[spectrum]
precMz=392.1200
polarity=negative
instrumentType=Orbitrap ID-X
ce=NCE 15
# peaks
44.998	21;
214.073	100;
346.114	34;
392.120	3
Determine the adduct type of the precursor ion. [M+HCOO]-
Exact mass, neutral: 347.1230
Possible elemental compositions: C18H22ClN3S (-1.4 ppm), C13H25ClF2NO3P (-3.1 ppm), C15H17N5O5 (-3.4 ppm); 34 CHNOPSFCl formulas within 5 ppm
What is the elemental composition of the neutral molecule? C15H17N5O5
State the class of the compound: Purine nucleosides
Pathway, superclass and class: Alkaloids > Pseudoalkaloids
Please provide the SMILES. OCC1OC(n2cnc3c(NCc4ccco4)ncnc32)C(O)C1O
Compound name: Kinetin riboside
Commonly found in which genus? Cocos
